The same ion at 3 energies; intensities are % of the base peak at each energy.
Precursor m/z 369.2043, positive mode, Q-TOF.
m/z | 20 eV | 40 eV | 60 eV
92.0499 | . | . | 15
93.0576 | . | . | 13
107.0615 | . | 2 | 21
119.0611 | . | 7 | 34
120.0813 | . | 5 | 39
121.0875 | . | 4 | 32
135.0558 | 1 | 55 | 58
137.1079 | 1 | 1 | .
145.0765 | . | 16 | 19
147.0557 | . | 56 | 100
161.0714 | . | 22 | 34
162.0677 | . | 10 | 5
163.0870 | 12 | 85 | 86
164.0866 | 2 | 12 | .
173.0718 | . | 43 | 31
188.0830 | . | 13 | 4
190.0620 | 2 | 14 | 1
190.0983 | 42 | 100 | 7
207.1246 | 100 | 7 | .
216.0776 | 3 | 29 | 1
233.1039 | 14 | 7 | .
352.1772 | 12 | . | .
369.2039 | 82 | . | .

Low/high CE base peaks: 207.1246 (C10H15N4O+) / 147.0557 (C8H7N2O+).
Q: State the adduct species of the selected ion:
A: [M+H]+
Q: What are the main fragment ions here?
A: 352.1772 C19H22N5O2+, 233.1039 C11H13N4O2+, 216.0776 C11H10N3O2+, 207.1246 C10H15N4O+, 190.0983 C10H12N3O+, 190.0620 C9H8N3O2+, 188.0830 C10H10N3O+, 173.0718 C10H9N2O+
Q: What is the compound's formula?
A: C19H24N6O2
Q: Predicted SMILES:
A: C(=O)(NCc1ccncc1CC)N1CCN(c2ncccc2C(N)=O)CC1
